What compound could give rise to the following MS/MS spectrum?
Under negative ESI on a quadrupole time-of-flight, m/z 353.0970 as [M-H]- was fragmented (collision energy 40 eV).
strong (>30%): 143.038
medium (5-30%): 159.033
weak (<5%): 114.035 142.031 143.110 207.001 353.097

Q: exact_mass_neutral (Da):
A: 354.1038
Q: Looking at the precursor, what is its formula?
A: C19H17N2O3S-
Q: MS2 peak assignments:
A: 143.038 C9H5NO-
Q: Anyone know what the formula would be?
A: C19H18N2O3S
Q: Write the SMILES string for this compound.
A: c1cc2[nH]c(=O)ccc2cc1S(=O)(=O)N1CCc2ccccc2C1C
